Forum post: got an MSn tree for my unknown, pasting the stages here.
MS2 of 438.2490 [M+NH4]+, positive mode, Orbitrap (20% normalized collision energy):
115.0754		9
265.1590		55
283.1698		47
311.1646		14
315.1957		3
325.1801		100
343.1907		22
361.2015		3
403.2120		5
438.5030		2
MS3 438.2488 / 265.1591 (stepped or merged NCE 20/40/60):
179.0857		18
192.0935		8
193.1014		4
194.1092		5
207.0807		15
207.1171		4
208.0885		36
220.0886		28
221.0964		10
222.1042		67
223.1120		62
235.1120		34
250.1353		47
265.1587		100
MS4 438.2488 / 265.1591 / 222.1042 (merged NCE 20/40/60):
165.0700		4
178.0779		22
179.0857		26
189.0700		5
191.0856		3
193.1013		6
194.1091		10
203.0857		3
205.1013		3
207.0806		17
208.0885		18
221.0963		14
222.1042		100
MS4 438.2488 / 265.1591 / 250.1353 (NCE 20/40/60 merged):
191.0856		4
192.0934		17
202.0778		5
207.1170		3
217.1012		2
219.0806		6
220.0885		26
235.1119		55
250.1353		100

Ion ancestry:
C23H36NO7+, minus C4H15NO6 gives C19H21O+, minus C3H7 gives C16H14O+
C23H36NO7+, minus C4H15NO6 gives C19H21O+, minus CH3 gives C18H18O+
{"formula": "C23H32O7", "smiles": "COC(=O)C1(C)CCC(O)C2(C)c3c(O)cc(C(C)C)cc3C(O)C(OC(C)=O)C12"}
